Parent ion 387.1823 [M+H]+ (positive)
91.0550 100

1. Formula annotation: C23H22N4O2
2. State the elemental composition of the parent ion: C23H23N4O2+
3. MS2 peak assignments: 91.0550 C7H7+
4. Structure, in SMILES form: Cc1ccc(C#N)cc1NC(=O)C1CCOC1c1cnn(Cc2ccccc2)c1
5. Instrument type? Bruker timsTOF Pro 2
6. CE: 60 eV
7. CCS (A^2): 196.6
